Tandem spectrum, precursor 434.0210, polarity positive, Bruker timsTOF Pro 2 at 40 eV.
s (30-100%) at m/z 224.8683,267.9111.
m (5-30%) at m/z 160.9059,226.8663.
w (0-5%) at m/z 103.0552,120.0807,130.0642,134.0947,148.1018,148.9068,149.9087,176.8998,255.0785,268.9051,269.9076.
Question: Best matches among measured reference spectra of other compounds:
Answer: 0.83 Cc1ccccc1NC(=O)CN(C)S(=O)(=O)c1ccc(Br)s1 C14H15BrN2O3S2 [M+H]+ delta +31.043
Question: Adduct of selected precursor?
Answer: [M+NH4]+
Question: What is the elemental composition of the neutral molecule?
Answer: C15H17BrN2O3S2
Question: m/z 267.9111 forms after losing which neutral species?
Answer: C9H14N2O
Question: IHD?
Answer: 8
Question: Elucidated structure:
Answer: CCc1ccccc1NC(=O)CN(C)S(=O)(=O)c1ccc(Br)s1
